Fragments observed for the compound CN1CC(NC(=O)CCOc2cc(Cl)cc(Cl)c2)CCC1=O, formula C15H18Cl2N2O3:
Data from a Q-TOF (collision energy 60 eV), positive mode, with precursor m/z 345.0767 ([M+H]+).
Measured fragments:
productMz: [174.9706, 172.9676, 144.9616, 112.0767, 111.0001, 108.9850, 98.0604, 84.0806, 71.0494, 70.0652]
height: [27, 14, 100, 57, 66, 15, 50, 29, 14, 34]
annotation: ["C7H5Cl2O+", null, "C6H3Cl2+", "C6H10NO+", "C6H4Cl+", "C6H2Cl+", "C5H8NO+", "C5H10N+", "C4H7O+", "C4H8N+"]
CCS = 170.9
